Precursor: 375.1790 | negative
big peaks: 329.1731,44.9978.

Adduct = [M+HCOO]-
Neutral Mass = 330.1804
Formula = C16H22N6O2
Fragments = 329.1731 C16H21N6O2-
Name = N-{1-[1-(1,3,5-trimethyl-1H-pyrazole-4-carbonyl)pyrrolidin-3-yl]-1H-pyrazol-4-yl}acetamide
Smiles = Cc1nn(C)c(C)c1C(=O)N1CCC(n2cc(NC(C)=O)cn2)C1
Instrument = Orbitrap ID-X
Collision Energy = NCE 20
